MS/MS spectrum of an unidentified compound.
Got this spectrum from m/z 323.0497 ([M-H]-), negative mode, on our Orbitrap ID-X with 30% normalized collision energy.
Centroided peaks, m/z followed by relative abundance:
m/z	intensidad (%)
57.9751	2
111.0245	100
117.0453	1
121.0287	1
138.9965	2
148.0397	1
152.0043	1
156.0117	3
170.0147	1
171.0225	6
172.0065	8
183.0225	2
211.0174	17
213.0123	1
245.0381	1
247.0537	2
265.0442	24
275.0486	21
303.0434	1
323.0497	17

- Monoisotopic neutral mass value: 324.0580
- PRECURSOR_FORMULA: C14H12FN2O4S-
- Major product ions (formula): 275.0486 C13H11N2O3S-; 265.0442 C12H10FN2O2S-; 211.0174 C8H7N2O3S-; 171.0225 C6H7N2O2S-; 156.0117 C6H6NO2S-
- What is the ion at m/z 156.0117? C6H6NO2S-
- Elemental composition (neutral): C14H13FN2O4S
- Unsaturation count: 9
- Assigned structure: COC(=O)c1sc(NC(=O)COc2ccccc2F)nc1C
